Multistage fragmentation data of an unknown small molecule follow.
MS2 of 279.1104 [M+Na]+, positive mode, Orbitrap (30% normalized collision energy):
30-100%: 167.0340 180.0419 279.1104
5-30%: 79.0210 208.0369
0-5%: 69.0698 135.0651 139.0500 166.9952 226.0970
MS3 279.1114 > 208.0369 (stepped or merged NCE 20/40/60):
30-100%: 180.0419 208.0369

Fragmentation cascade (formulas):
C15H16N2NaO2+ -(C4H9N)-> C11H7NNaO2+
Formula: C15H16N2O2
Smiles: CC1CN(C(=O)COc2cccc3cccnc23)C1
